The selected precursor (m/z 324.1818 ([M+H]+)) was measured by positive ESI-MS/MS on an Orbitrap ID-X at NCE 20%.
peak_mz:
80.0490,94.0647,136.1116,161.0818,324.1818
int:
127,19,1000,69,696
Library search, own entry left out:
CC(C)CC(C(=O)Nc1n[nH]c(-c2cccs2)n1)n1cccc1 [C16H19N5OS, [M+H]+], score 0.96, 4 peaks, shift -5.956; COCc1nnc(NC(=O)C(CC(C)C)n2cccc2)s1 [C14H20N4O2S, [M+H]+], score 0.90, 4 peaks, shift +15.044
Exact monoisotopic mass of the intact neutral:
323.1746
Proposed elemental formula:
C18H21N5O
Canonical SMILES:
CC(C)CC(C(=O)Nc1cccc(-c2ncn[nH]2)c1)n1cccc1
